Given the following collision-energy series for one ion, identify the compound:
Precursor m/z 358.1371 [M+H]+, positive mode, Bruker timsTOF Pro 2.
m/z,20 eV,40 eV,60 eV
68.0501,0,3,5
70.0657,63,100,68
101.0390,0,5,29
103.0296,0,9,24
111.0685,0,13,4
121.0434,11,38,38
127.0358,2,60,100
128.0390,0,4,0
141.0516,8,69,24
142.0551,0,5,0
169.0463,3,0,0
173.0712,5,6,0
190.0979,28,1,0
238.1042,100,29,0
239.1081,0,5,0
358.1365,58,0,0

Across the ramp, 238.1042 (C13H14F2NO+) is the base peak at the low end and 127.0358 (C7H5F2+) at the high end.
- Which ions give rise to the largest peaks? 238.1042 C13H14F2NO+; 190.0979 C10H12N3O+; 141.0516 C8H7F2+; 127.0358 C7H5F2+; 121.0434 C8H6F+; 111.0685 C6H9NO+; 103.0296 C6H3N2+; 101.0390 C8H5+
- Elemental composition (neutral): C19H17F2N3O2
- Structural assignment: N#Cc1ccc(OC2CCN(C(=O)CCc3ccc(F)cc3F)C2)nc1
